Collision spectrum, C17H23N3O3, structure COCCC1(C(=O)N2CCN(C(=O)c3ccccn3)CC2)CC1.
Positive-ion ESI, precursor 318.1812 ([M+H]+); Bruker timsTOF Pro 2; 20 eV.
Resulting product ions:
Product m/z;Intensity;Annotation
67.0550;0.03;C5H7+
85.0654;0.25;C5H9O+
95.0496;0.04;C6H7O+
127.0758;1.00;C7H11O2+
206.1293;0.07;
286.1559;0.05;C16H20N3O2+
318.1818;0.10;C17H24N3O3+
Collision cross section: 169.4
